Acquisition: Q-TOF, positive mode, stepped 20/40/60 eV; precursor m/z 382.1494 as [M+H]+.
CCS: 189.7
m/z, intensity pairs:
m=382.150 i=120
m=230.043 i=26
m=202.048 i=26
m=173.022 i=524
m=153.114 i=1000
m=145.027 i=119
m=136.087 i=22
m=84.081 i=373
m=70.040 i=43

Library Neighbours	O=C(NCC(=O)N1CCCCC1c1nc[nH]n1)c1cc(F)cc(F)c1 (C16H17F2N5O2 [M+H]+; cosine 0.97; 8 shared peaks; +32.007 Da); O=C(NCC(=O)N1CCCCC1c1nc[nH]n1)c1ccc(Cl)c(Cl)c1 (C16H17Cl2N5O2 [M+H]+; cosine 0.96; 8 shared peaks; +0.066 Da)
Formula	C17H18F3N5O2
Fragments	173.022 C8H4F3O+; 145.027 C7H4F3+; 84.081 C5H10N+
Rdbe	10
Groups	amide, benzene ring, piperidine, trifluoromethyl
Smiles	O=C(NCC(=O)N1CCCCC1c1nc[nH]n1)c1ccc(C(F)(F)F)cc1
Name	N-{2-oxo-2-[2-(1H-1,2,4-triazol-3-yl)piperidin-1-yl]ethyl}-4-(trifluoromethyl)benzamide
